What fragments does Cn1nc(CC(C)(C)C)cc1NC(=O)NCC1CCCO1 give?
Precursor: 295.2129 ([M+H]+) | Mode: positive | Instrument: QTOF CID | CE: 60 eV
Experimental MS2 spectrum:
m/z 111.080, intensità 1.00; m/z 96.056, intensità 0.73; m/z 137.059, intensità 0.64; m/z 122.035, intensità 0.47; m/z 138.067, intensità 0.37; m/z 98.072, intensità 0.34; m/z 124.051, intensità 0.28; m/z 110.072, intensità 0.27; m/z 168.150, intensità 0.22; m/z 136.052, intensità 0.19; m/z 194.130, intensità 0.17
CCS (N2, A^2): 176.7
